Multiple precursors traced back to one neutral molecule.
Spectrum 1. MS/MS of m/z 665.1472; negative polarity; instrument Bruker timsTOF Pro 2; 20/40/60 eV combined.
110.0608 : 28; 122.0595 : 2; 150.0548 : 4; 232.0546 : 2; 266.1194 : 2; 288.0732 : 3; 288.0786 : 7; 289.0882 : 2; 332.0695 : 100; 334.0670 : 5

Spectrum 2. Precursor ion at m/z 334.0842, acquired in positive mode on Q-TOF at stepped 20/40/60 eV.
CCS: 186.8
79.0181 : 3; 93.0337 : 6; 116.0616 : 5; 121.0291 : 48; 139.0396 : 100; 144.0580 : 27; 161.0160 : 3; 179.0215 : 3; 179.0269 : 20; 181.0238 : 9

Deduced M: 333.0772 from 665.1472 as [2M-H]-, 333.0769 from 334.0842 as [M+H]+.
{"formula": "C17H16ClNO4", "fragments": "from the [M+H]+ precursor, 179.0269 C10H8ClO+; 139.0396 C7H7O3+; 121.0291 C7H5O2+; 116.0616 C9H8+; 93.0337 C6H5O+", "smiles": "Cc1oc(CNC(=O)C2CC2c2cccc(Cl)c2)cc1C(=O)O", "name": "5-({[2-(3-chlorophenyl)cyclopropyl]formamido}methyl)-2-methylfuran-3-carboxylic acid"}
